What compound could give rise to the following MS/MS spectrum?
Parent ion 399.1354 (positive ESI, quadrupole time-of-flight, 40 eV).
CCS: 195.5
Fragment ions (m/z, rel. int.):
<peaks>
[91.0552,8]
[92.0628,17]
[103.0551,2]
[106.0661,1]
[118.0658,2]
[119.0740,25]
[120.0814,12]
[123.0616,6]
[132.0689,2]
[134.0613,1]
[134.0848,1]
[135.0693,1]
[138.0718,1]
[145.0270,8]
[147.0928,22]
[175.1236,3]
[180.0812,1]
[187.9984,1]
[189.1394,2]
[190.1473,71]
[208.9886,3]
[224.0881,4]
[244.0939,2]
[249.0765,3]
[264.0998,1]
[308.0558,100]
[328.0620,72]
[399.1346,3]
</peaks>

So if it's [M+H]+, the molecule itself is 399.1354 - 1.0073 = 398.1281 Da.
Formula: C19H21F3N2O2S, +1.4 ppm, RDBE 9 (one of 170 candidates at 10 ppm).
Interpreting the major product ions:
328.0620 C15H13F3NO2S+, loss of C4H9N
308.0558 C15H12F2NO2S+, loss of C4H10FN
145.0270 C7H4F3+, loss of C12H18N2O2S
Fragment-to-structure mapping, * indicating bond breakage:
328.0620 *Cc1ccc(NS(=O)(=O)c2ccccc2C(F)(F)F)cc1C*
145.0270 *c1ccccc1C(F)(F)F
Taken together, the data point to CCCCN1Cc2ccc(NS(=O)(=O)c3ccccc3C(F)(F)F)cc2C1 (C19H21F3N2O2S).
